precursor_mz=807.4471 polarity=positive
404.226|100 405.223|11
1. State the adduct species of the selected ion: [2M+H]+
2. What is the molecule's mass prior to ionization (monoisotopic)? 403.2195
3. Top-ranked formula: C18H28F3N5O2
4. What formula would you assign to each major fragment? 404.226 C18H29F3N5O2+
5. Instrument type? Bruker timsTOF Pro 2
6. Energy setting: 20 eV
7. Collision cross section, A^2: 269.0
